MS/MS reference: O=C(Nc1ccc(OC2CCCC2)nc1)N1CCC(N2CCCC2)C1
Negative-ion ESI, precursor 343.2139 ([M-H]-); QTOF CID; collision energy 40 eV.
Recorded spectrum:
108.033, int 2 C5H4N2O-
133.040, int 4 C7H5N2O-
134.047, int 7 C7H6N2O-
135.020, int 100 C6H3N2O2-
161.072, int 12 C9H9N2O-
204.078, int 62 C10H10N3O2-
230.130, int 42 C13H16N3O-
273.138, int 3 C14H17N4O2-
274.145, int 37 C14H18N4O2-
CCS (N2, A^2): 202.2
